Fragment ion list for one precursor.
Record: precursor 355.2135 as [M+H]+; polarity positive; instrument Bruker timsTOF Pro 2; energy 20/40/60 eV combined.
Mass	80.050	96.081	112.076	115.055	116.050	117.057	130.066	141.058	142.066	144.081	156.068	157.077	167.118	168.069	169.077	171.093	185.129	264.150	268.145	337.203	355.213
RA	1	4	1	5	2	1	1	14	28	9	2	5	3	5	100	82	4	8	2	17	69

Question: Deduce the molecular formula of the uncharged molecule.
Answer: C20H26N4O2
Question: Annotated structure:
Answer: CN(C)C(=O)CC1(O)CCCN(Cc2ccc(-c3ccccn3)nc2)C1
